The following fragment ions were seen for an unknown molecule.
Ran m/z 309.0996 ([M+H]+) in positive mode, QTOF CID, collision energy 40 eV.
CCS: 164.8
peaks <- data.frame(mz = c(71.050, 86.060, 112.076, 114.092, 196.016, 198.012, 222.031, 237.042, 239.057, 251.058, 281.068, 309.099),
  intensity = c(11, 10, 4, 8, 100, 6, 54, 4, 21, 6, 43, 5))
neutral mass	308.0919
precursor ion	C11H16F3N4OS+
formula	C11H15F3N4OS
rdbe	5
smiles	FC(F)(F)c1nnc(N2CCN(C3CCOC3)CC2)s1
name	1-(oxolan-3-yl)-4-[5-(trifluoromethyl)-1,3,4-thiadiazol-2-yl]piperazine
